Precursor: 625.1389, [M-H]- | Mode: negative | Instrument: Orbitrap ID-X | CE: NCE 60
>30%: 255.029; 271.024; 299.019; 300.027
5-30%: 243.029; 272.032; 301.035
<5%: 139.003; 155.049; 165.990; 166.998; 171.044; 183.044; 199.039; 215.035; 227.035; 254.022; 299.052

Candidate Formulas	C32H35Cl2F3OS2 (+0.5 ppm), C29H33Cl2F5O3S (+2.3 ppm), C27H30O17 (-3.4 ppm), C31H31ClN2O8S (-4.5 ppm); 564 CHNOPSFCl formulas within 5 ppm
Formula	C27H30O17
Class	Phenylpropanoids and polyketides / Flavonoids
Np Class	Shikimates and Phenylpropanoids; Flavonoids; Flavonols
Smiles	O=c1c(OC2OC(CO)C(O)C(O)C2O)c(-c2ccc(O)cc2)oc2c(OC3OC(CO)C(O)C(O)C3O)c(O)cc(O)c12
Name	Linocinamarin
Reported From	Rhodiola rosea
